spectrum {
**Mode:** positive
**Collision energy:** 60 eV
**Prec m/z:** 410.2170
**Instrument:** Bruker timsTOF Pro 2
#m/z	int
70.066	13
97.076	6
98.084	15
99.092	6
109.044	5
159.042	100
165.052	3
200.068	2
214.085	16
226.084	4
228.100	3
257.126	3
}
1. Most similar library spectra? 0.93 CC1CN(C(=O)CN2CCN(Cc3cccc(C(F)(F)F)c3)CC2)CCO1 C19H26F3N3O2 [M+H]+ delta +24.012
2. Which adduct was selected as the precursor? [M+H]+
3. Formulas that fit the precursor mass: C20H26F3N5O (+1.9 ppm), C23H25F2N5 (+4.7 ppm), C14H29ClFN9O2 (-4.8 ppm), C18H28FN7OS (+9.1 ppm); 67 CHNOPSFCl formulas within 10 ppm
4. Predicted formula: C20H26F3N5O
5. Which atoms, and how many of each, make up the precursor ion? C20H27F3N5O+
6. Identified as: 2-(4-{[4-(trifluoromethyl)phenyl]methyl}piperazin-1-yl)-N-(1,3,5-trimethyl-1H-pyrazol-4-yl)acetamide
7. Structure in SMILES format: n1c(C)c(NC(=O)CN2CCN(Cc3ccc(C(F)(F)F)cc3)CC2)c(C)n1C
